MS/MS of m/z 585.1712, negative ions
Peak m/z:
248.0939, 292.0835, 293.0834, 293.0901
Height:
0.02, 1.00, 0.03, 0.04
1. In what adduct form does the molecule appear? [2M-H]-
2. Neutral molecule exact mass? 293.0899
3. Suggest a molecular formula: C14H15NO6
4. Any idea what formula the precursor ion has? C28H29N2O12-
5. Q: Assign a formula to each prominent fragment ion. 292.0835 C14H14NO6-
6. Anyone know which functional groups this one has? carboxylic acid, amide, benzene ring, morpholine
7. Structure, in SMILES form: C1(C(=O)O)CN(C(=O)c2ccc3c(c2)OCCO3)CCO1
8. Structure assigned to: 4-(2,3-dihydro-1,4-benzodioxine-6-carbonyl)morpholine-2-carboxylic acid
9. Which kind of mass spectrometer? Bruker timsTOF Pro 2
10. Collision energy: 20/40/60 eV combined
11. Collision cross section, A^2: 222.8
